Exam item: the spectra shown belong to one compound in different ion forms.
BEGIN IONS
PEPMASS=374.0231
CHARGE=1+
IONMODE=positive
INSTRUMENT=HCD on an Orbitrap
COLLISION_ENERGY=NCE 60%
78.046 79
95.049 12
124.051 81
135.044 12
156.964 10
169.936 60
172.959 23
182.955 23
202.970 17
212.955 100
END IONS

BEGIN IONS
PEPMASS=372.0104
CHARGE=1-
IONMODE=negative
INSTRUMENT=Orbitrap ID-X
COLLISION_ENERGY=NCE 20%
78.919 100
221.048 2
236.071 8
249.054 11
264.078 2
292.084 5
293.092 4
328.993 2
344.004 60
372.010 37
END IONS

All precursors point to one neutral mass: 373.0158 from 374.0231 as [M+H]+, 373.0177 from 372.0104 as [M-H]-.
formula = C15H12BrN5O2
fragments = from the [M-H]- precursor, 293.092 C15H11N5O2-; 292.084 C15H10N5O2-; 78.919 Br-
smiles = O(C)c1ccc(Br)c(C(=O)Nc2cccc(-c3nn[nH]n3)c2)c1
